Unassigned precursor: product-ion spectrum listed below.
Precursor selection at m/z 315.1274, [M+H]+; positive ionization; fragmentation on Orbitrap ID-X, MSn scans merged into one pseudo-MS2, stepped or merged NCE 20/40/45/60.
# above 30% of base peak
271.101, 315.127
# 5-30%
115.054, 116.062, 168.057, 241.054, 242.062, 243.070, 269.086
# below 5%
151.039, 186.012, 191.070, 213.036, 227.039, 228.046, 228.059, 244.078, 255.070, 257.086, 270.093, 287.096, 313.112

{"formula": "C16H18N4OS", "smiles": "N#Cc1sc2nc(N3CCOCC3)c3c(c2c1N)CCCC3"}
